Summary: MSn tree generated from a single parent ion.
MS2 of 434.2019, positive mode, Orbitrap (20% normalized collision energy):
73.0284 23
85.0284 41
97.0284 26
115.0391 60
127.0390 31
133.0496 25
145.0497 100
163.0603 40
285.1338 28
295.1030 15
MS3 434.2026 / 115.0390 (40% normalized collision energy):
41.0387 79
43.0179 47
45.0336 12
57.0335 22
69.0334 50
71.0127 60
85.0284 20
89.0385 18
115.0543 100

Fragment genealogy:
C19H32NO10+, minus C14H25NO7 gives C5H7O3+
{"adduct": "[M+NH4]+", "formula": "C19H28O10", "class": "Organooxygen compounds / Carbohydrates and carbohydrate conjugates", "smiles": "OCC1OC(OCCc2ccccc2)C(OC2OCC(O)C(O)C2O)C(O)C1O"}
